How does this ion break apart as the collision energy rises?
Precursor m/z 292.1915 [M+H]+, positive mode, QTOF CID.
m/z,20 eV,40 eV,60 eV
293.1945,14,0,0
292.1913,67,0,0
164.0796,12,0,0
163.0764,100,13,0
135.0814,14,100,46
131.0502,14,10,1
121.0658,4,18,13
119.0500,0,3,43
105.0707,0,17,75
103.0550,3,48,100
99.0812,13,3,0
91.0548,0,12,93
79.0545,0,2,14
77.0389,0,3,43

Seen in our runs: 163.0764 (C10H11O2+) tops the low-energy scan, 103.0550 (C8H7+) tops the high-energy scan.
Q: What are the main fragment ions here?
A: 163.0764 C10H11O2+, 135.0814 C9H11O+, 131.0502 C9H7O+, 121.0658 C8H9O+, 119.0500 C8H7O+, 105.0707 C8H9+, 103.0550 C8H7+, 99.0812 C6H11O+
Q: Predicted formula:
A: C17H25NO3
Q: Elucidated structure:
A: COC(=O)C(c1ccccc1C)N(C)CC1CCOCC1
Q: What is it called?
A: methyl 2-{methyl[(oxan-4-yl)methyl]amino}-2-(2-methylphenyl)acetate
